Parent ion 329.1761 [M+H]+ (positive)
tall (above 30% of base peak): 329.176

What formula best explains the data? C21H20N4. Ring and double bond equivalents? 14. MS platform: Orbitrap ID-X. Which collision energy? NCE 15.
